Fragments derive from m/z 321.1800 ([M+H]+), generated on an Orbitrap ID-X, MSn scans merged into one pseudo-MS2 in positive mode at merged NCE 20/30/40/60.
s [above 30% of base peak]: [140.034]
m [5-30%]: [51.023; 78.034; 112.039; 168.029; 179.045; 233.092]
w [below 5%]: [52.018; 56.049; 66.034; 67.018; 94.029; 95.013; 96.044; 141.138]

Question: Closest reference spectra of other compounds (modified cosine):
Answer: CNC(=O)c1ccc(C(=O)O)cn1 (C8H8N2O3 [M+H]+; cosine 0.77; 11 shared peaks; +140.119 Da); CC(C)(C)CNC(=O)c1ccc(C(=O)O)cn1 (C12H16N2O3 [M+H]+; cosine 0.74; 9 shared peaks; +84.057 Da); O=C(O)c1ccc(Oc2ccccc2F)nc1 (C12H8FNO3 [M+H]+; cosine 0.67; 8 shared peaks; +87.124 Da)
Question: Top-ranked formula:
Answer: C17H24N2O4
Question: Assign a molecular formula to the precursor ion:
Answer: C17H25N2O4+
Question: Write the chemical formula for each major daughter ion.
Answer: 233.092 C12H13N2O3+, 179.045 C8H7N2O3+, 78.034 C5H4N+, 51.023 C4H3+
Question: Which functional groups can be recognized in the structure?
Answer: carboxylic acid; amide; pyridine; piperidine
Question: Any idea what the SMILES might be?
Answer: CC(C)CCOC1CCN(C(=O)c2ccc(C(=O)O)cn2)CC1
